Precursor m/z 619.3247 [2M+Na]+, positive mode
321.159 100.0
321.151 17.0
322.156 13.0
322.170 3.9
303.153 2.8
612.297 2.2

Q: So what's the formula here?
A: C18H22N2O2
Q: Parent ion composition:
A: C36H44N4NaO4+
Q: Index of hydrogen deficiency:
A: 9
Q: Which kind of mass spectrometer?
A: Bruker timsTOF Pro 2
Q: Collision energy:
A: stepped 20/40/60 eV
Q: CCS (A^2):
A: 241.6
